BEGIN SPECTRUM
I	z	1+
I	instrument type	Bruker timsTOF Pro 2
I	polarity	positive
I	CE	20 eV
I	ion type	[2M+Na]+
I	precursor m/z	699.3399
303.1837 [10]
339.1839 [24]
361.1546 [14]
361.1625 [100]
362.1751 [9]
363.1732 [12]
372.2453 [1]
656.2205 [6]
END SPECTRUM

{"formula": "C19H22N4O2"}
